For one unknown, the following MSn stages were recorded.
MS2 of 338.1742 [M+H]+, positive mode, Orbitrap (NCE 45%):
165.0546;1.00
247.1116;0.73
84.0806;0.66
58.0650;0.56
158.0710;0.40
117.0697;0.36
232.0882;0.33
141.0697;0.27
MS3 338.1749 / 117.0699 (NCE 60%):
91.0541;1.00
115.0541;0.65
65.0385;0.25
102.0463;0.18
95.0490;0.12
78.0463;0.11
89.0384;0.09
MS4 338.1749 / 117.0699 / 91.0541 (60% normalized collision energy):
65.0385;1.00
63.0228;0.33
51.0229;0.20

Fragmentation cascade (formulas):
C21H24NO3+, minus C12H15NO3 gives C9H9+, minus C2H2 gives C7H7+
MolecularFormula:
C21H23NO3
To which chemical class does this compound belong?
Organoheterocyclic compounds > Benzoxepines > Dibenzoxepines
Structure, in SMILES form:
CN(C)CCC=C1c2ccccc2COc2ccc(CC(=O)O)cc21
What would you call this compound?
Olopatadine
